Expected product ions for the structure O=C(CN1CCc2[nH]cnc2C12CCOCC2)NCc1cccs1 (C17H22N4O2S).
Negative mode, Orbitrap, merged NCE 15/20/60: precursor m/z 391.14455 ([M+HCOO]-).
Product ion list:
mz, RelativeIntensity, Ion
44.99780, 26, 
82.99553, 13, C4H3S-
266.98489, 11, 
286.99344, 10, 
345.13943, 100, C17H21N4O2S-
